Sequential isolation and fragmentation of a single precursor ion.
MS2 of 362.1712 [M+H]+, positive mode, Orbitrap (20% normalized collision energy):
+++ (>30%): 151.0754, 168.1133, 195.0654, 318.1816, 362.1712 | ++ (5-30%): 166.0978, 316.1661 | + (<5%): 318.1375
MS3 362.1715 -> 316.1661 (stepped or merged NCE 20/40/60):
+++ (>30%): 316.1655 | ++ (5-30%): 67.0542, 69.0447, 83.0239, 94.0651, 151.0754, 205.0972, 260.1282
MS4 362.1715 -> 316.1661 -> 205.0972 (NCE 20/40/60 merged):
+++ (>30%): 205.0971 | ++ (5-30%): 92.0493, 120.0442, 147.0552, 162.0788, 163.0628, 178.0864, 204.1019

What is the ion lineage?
C18H24N3O5+ -(CH2O2)-> C17H22N3O3+
Formula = C18H23N3O5
Smiles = COc1cc(OC)cc(C(C(=O)O)N2CCCC(c3nc(C)no3)C2)c1
